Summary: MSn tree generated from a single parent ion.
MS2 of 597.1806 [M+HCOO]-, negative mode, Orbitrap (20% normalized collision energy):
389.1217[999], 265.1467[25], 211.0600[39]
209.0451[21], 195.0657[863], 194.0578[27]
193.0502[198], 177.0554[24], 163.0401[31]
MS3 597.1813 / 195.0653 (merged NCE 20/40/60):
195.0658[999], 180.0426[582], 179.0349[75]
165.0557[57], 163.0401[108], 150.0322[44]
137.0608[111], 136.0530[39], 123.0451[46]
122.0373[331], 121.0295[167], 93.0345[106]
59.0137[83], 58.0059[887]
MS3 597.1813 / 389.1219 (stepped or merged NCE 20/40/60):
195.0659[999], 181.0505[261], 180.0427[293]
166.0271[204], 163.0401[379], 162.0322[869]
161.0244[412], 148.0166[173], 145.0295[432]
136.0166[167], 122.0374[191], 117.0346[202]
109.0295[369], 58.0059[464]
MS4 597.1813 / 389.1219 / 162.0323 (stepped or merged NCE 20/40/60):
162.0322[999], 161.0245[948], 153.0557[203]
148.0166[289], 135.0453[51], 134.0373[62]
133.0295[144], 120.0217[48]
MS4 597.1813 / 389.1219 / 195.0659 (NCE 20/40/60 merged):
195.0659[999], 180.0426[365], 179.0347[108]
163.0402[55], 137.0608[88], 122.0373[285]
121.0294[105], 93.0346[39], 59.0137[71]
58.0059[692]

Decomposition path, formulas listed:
C27H33O15-, minus C17H22O11 gives C10H11O4-
C27H33O15-, minus C7H12O7 gives C20H21O8-, minus C11H15O5 gives C9H6O3-
C27H33O15-, minus C7H12O7 gives C20H21O8-, minus C10H10O4 gives C10H11O4-
Q: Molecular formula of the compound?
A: C26H32O13
Q: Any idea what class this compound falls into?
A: Lignans, neolignans and related compounds / Lignan glycosides
Q: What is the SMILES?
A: COc1cc(C2OCC3(O)C(c4ccc(OC5OC(CO)C(O)C(O)C5O)c(OC)c4)OCC23O)ccc1O
Q: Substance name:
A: Prinsepiol-4-O-Beta-D-Glucopyranoside
